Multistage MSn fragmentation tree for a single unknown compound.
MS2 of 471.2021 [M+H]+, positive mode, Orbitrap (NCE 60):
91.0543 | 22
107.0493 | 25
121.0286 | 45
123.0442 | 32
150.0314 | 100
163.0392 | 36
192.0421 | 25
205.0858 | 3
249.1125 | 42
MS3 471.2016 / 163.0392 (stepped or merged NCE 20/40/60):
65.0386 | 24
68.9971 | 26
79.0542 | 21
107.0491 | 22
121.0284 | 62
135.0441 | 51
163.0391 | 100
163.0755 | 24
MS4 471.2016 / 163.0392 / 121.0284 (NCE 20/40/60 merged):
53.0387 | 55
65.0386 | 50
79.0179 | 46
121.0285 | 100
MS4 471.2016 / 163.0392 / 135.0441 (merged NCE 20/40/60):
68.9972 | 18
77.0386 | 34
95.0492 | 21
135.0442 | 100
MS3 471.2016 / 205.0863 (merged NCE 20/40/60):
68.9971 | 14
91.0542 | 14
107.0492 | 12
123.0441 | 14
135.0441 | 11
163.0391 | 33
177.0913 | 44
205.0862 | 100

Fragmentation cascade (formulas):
C26H31O8+, minus C17H24O5 gives C9H7O3+, minus C2H2O gives C7H5O2+
C26H31O8+, minus C17H24O5 gives C9H7O3+, minus CO gives C8H7O2+
C26H31O8+, minus C14H18O5 gives C12H13O3+
formula	C26H30O8
smiles	CCCCCc1cc2cc(O)cc(Oc3c(O)cc(O)c(C(=O)O)c3CCCCC)c2c(=O)o1
